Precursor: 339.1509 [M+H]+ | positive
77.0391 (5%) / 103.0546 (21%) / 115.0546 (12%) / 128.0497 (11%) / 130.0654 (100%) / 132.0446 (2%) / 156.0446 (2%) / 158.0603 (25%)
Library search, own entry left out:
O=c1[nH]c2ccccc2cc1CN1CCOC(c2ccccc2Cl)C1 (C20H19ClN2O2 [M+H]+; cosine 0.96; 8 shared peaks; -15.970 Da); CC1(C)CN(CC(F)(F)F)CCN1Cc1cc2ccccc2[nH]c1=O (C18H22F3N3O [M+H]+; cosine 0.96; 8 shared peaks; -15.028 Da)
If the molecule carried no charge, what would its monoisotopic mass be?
338.1431
Possible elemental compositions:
C20H19FN2O2 (+1.7 ppm), C9H22ClF3N6O2 (-2.6 ppm), C15H25F2O4P (-6.6 ppm), C14H24ClFN2O4 (+8.2 ppm), C17H23FN2O2S (-8.3 ppm); 52 CHNOPSFCl formulas within 10 ppm
Formula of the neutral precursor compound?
C20H19FN2O2
Annotate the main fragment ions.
158.0603 C10H8NO+, 130.0654 C9H8N+, 103.0546 C8H7+
Connectivity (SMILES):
O=c1[nH]c2ccccc2cc1CN1CCOC(c2cccc(F)c2)C1
What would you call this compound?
3-{[2-(3-fluorophenyl)morpholin-4-yl]methyl}-1,2-dihydroquinolin-2-one
Which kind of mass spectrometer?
Bruker timsTOF Pro 2
Energy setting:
60 eV
CCS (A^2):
182.5
